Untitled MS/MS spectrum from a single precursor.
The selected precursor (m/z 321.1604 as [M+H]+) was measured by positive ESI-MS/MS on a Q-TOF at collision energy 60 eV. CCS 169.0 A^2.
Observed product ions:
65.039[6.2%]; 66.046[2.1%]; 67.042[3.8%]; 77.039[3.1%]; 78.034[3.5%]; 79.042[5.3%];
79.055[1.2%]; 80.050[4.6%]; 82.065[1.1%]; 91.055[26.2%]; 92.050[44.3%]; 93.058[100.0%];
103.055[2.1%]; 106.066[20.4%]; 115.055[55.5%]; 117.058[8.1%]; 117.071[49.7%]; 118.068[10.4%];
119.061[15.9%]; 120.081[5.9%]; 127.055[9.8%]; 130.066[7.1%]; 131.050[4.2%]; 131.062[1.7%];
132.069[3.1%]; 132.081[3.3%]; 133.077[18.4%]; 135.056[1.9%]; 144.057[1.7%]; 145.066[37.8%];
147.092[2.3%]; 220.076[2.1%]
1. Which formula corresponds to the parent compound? C20H20N2O2
2. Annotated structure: C1(N(Cc2cccnc2)C(=O)C(C)c2cc3ccccc3o2)CC1
